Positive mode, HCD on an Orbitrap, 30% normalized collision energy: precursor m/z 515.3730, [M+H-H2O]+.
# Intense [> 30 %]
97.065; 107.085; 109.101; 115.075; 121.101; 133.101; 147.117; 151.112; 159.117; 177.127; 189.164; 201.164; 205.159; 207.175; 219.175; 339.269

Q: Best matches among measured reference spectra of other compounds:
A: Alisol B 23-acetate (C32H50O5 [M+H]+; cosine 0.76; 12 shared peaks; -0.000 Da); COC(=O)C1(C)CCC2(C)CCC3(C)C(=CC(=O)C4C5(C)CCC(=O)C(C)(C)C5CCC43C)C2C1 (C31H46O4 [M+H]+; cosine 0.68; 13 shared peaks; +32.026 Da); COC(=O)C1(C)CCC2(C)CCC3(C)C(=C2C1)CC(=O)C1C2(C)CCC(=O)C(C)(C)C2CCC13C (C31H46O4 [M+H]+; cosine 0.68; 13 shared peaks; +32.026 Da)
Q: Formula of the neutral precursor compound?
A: C32H52O6
Q: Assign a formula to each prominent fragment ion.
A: 219.175 C15H23O+, 151.112 C10H15O+, 97.065 C6H9O+
Q: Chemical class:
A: Lipids and lipid-like molecules > Prenol lipids > Triterpenoids
Q: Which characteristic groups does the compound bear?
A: ester; ketone; alcohol; steroid-type tetracycle
Q: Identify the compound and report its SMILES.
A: CC(=O)OC(C(O)CC(C)C1=C2CC(O)C3C4(C)CCC(=O)C(C)(C)C4CCC3(C)C2(C)CC1)C(C)(C)O
Q: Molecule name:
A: alisol A 24-acetate
